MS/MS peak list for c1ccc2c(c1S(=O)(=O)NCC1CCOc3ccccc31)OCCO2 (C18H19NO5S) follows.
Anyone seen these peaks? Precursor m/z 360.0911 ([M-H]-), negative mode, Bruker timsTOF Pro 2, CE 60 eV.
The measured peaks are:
High:
77.9658 94.0299 122.0245 133.0659 135.0451 188.0024
Mid:
106.0424 108.0215 109.0294 131.0492 169.9917 214.0176
CCS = 184.3
